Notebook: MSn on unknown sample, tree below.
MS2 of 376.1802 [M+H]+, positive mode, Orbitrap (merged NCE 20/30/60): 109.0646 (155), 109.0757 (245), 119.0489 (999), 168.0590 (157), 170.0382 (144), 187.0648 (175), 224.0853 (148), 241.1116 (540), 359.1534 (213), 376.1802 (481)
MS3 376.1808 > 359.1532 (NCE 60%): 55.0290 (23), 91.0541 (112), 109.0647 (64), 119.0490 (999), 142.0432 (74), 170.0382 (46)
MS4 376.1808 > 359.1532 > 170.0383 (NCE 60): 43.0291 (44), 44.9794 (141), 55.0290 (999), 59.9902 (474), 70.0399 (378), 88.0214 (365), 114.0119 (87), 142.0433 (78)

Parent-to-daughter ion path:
C18H26N5O2S+ -(H3N)-> C18H23N4O2S+ -(C12H15NO)-> C6H8N3OS+
FORMULA	C18H25N5O2S
SMILES	C(NC(=O)c1cccc(C)c1)(c1nnc(SCC(N)=O)n1CC)C(C)C
